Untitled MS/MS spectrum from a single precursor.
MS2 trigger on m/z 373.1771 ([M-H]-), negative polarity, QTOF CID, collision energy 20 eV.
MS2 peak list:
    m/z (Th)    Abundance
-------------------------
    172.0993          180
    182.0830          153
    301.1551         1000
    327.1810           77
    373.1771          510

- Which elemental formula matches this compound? C20H26N2O5
- Which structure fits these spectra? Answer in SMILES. O=C(O)CCN(C(=O)C1CC(=O)N(Cc2ccccc2)C1)C1CCOCC1
- So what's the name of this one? 3-[1-(1-benzyl-5-oxopyrrolidin-3-yl)-N-(oxan-4-yl)formamido]propanoic acid
